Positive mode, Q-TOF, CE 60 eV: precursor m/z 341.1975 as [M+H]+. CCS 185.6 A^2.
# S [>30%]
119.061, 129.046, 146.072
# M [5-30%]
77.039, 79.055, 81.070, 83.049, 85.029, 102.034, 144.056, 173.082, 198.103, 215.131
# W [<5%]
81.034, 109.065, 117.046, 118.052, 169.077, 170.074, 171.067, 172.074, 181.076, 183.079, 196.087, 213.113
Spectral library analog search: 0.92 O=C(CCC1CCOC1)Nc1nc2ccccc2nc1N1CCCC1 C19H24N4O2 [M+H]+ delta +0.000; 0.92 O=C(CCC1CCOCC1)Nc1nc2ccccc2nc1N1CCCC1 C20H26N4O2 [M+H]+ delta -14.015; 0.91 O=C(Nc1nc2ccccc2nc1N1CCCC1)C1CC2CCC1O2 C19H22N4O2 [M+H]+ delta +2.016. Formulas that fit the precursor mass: C19H24N4O2 (+0.9 ppm), C9H25FN10OS (-4.5 ppm), C18H28O6 (+4.8 ppm), C17H23F3N4 (+8.1 ppm), C16H28N4O2S (-9.0 ppm); 38 CHNOPSFCl formulas within 10 ppm. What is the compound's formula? C19H24N4O2. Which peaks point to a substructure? 77.039 = phenyl. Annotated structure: O=C(CC1CCCOC1)Nc1nc2ccccc2nc1N1CCCC1. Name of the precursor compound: 2-(oxan-3-yl)-N-[3-(pyrrolidin-1-yl)quinoxalin-2-yl]acetamide.
